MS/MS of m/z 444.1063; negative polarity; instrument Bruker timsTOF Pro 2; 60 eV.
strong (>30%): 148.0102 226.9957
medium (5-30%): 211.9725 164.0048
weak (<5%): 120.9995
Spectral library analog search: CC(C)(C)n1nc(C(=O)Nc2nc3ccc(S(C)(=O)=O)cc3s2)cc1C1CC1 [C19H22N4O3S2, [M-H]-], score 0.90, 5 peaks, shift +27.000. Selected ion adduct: [M-H]-. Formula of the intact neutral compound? C21H23N3O4S2. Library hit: (2S)-N-(6-methanesulfonyl-1,3-benzothiazol-2-yl)-3-methyl-2-[(3-methylphenyl)formamido]butanamide. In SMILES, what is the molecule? Cc1cccc(C(=O)NC(C(=O)Nc2nc3ccc(S(C)(=O)=O)cc3s2)C(C)C)c1.
